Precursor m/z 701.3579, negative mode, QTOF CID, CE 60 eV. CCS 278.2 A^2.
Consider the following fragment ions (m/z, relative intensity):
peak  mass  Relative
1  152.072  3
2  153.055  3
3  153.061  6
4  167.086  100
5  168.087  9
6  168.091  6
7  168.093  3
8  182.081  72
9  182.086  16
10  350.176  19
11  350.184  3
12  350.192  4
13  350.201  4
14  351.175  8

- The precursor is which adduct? [2M-H]-
- What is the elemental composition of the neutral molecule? C22H25NO3
- Can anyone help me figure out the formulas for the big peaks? 350.176 C22H24NO3-; 182.081 C9H12NO3-; 167.086 C13H11-; 153.055 C8H9O3-; 152.072 C8H10NO2-
- Which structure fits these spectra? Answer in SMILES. O=C(O)C1CCC(C(=O)NCC(c2ccccc2)c2ccccc2)CC1
